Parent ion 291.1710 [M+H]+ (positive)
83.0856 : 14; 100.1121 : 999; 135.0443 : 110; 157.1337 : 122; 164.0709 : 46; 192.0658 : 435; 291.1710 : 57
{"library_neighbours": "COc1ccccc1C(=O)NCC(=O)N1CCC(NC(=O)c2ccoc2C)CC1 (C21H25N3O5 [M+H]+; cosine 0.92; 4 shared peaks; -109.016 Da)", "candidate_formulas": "C16H22N2O3 (+2.3 ppm), C14H24F2N2S (+3.1 ppm), C15H27ClO3 (-4.0 ppm); 6 CHNOPSFCl formulas within 5 ppm", "formula": "C16H22N2O3", "fragments": "192.0658 C10H10NO3+; 157.1337 C8H17N2O+; 100.1121 C6H14N+", "smiles": "Cc1ccc(O)c(C(=O)NCC(=O)NC2CCCCC2)c1", "name": "N-cyclohexyl-2-[(2-hydroxy-5-methylphenyl)formamido]acetamide", "instrument": "Orbitrap ID-X", "collision_energy": "NCE 15"}
